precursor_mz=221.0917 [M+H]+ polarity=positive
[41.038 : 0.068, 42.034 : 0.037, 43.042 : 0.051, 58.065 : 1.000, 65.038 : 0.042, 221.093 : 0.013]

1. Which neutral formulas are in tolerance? C9H14F2N2S (-0.7 ppm), C11H12N2O3 (-1.7 ppm), C6H13ClN6O (+2.2 ppm), C6H12F4N2O2 (+4.2 ppm)
2. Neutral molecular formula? C11H12N2O3
3. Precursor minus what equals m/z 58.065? C8H5NO3
4. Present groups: carboxylic acid, urea, benzene ring
5. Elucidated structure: O=C(Nc1cccc(C(=O)O)c1)NC1CC1
6. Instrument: Orbitrap ID-X
7. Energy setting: merged NCE 15/20/60
